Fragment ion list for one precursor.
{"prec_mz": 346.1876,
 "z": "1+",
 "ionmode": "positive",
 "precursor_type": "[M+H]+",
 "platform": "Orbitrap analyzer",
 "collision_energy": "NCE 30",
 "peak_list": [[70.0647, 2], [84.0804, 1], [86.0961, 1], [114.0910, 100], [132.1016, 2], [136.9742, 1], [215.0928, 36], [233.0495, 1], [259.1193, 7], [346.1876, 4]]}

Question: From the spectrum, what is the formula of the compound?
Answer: C17H23N5O3
Question: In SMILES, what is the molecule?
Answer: Cn1cc(-c2cc(CNC(=O)OCCN3CCOCC3)ccn2)cn1
Question: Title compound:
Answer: 2-(morpholin-4-yl)ethyl N-{[2-(1-methyl-1H-pyrazol-4-yl)pyridin-4-yl]methyl}carbamate
